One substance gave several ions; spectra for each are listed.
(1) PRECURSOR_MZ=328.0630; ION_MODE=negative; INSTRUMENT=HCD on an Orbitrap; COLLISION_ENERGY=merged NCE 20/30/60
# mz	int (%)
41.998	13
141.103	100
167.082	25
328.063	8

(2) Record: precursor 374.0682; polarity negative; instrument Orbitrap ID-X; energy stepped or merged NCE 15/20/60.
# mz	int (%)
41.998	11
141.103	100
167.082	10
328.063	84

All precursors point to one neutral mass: 329.0703 from 328.0630 as [M-H]-, 329.0700 from 374.0682 as [M+HCOO]-.
FORMULA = C14H17Cl2N3O2
FRAGMENTS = from the [M+HCOO]- precursor, 328.063 C14H16Cl2N3O2-; 167.082 C8H11N2O2-; 141.103 C7H13N2O-; 41.998 CNO-
SMILES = O=C(NNC(=O)C1CCCCC1)Nc1ccc(Cl)c(Cl)c1
